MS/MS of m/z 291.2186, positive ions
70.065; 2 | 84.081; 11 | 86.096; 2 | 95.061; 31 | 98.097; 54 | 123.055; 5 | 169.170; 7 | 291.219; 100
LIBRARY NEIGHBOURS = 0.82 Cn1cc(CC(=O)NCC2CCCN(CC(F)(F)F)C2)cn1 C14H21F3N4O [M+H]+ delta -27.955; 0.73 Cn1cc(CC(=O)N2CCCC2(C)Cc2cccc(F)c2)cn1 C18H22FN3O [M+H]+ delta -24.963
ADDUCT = [M+H]+
NEUTRAL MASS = 290.2107
FORMULA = C16H26N4O
FRAGMENTS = 169.170 C10H21N2+, 123.055 C6H7N2O+, 98.097 C6H12N+, 95.061 C5H7N2+, 84.081 C5H10N+
RDBE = 6
SMILES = Cn1cc(CC(=O)N2CCC(CN3CCCCC3)C2)cn1
INSTRUMENT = Bruker timsTOF Pro 2
COLLISION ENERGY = stepped 20/40/60 eV
CCS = 163.7
